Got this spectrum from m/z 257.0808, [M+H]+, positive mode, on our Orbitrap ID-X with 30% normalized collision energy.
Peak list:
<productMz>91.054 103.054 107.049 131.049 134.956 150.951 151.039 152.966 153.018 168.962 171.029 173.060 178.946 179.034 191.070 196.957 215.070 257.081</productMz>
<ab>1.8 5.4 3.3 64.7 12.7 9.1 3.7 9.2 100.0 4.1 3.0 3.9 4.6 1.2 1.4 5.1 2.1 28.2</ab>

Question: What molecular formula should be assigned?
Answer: C15H12O4
Question: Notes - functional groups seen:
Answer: ketone, phenol, benzene ring
Question: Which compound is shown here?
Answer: Pinocembrin chalcone
Question: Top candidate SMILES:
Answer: O=C(C=Cc1ccccc1)c1c(O)cc(O)cc1O
